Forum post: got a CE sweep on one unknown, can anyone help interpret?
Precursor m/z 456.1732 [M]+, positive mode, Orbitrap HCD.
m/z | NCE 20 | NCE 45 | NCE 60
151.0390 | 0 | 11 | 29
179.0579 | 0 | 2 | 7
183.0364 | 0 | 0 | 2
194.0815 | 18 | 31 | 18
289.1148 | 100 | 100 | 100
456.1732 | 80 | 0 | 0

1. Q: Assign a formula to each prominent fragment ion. 289.1148 C20H18P+; 194.0815 C10H12NO3+; 151.0390 C8H7O3+
2. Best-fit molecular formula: C28H27NO3P+
3. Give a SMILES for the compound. COc1cc(C(=O)NCC[P+](c2ccccc2)(c2ccccc2)c2ccccc2)ccc1O
